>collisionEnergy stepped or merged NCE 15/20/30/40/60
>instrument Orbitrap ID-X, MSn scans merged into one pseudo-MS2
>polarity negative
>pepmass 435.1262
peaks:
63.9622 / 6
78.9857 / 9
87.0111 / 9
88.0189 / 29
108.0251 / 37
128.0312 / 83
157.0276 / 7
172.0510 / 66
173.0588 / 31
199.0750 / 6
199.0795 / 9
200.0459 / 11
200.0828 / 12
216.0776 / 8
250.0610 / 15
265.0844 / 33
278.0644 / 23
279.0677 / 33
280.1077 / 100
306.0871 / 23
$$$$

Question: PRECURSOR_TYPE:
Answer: [M-H]-
Question: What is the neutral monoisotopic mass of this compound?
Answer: 436.1347
Question: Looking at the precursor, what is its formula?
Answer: C23H17F2N4O3-
Question: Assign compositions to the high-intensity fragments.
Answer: 280.1077 C16H14N3O2-; 172.0510 C9H6N3O-; 128.0312 C6H4F2N-
Question: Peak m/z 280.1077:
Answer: C16H14N3O2-
Question: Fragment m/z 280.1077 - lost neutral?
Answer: C7H3F2NO
Question: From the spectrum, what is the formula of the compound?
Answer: C23H18F2N4O3
Question: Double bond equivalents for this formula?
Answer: 16
Question: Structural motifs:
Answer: methoxy, urea, benzene ring, pyrimidine, aryl fluoride
Question: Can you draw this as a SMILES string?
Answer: COc1ccc(-n2c(C)nc3ccc(NC(=O)Nc4cc(F)ccc4F)cc3c2=O)cc1
